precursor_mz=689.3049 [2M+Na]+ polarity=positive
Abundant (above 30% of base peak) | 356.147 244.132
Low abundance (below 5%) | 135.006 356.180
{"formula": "C18H23NO5", "precursor_ion": "C36H46N2NaO10+", "fragments": "356.147 C18H23NNaO5+, 244.132 C15H18NO2+, 135.006 C5H4NaO3+", "smiles": "C(NC(=O)C1CC1C(=O)O)C1(c2ccc(OC)cc2)CCOCC1", "instrument": "Bruker timsTOF Pro 2", "collision_energy": "60 eV", "ccs": "259.8"}
